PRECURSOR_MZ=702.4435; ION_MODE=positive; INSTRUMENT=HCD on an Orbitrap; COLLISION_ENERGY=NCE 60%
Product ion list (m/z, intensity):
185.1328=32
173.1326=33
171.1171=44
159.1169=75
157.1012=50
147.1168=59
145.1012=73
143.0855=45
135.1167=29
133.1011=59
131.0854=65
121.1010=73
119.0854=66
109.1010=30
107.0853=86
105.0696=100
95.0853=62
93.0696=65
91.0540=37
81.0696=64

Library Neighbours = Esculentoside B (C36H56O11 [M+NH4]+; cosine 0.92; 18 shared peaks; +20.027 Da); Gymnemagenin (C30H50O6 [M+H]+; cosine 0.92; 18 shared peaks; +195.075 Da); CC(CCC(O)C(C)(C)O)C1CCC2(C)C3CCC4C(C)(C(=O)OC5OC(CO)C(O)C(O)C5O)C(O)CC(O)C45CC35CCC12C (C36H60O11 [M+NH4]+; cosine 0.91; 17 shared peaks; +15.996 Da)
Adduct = [M+NH4]+
Neutral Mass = 684.4085
Formula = C36H60O12
Precursor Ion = C36H64NO12+
Fragments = 159.1169 C12H15+, 107.0853 C8H11+, 105.0696 C8H9+
Class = Lipids and lipid-like molecules > Prenol lipids > Terpene glycosides
Smiles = CC(CC(O)C(O)C(C)(C)O)C1CCC2(C)C3CCC4C(C)(C(=O)OC5OC(CO)C(O)C(O)C5O)C(O)CC(O)C45CC35CCC12C
